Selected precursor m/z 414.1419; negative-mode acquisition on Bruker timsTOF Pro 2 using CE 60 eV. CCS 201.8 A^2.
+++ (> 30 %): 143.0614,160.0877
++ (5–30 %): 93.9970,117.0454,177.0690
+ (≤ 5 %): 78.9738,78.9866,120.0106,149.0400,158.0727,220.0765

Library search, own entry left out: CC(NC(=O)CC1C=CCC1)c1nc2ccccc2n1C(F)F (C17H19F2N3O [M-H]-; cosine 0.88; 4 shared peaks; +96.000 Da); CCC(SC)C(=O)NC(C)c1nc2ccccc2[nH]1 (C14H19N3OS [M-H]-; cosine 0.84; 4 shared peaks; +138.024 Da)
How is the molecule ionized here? [M-H]-
Which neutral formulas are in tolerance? C17H23F2N5O3S (+0.5 ppm), C14H21F4N5O5 (+3.1 ppm), C12H26FN7O4S2 (+4.8 ppm), C13H26ClN5O8 (+5.3 ppm), C17H31Cl2NO6 (-8.8 ppm); 146 CHNOPSFCl formulas within 10 ppm
Write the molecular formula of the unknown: C17H23F2N5O3S
Fragment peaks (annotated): 160.0877 C9H10N3-, 143.0614 C9H7N2-, 117.0454 C7H5N2-, 93.9970 CH4NO2S-
SMILES: CC(NC(=O)CN1CCN(S(C)(=O)=O)CC1)c1nc2ccccc2n1C(F)F
